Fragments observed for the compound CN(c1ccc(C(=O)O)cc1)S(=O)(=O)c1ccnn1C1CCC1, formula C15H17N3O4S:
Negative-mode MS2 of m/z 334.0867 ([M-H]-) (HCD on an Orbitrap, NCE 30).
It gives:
185.039 (100), 169.045 (27) = C7H9N2OS-, 290.098 (7) = C14H16N3O2S-, 67.030 (6) = C3H3N2-, 121.077 (5) = C7H9N2-, 334.088 (4) = C15H16N3O4S-, 226.136 (4), 149.049 (4) = C8H7NO2-
